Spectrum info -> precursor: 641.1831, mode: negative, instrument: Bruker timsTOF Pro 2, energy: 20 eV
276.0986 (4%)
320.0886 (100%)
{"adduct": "[2M-H]-", "formula": "C14H15N3O6", "groups": "carboxylic acid, amide, morpholine, furan", "smiles": "c1(-c2noc(CCC(=O)N3CCOCC3C(=O)O)n2)ccco1"}
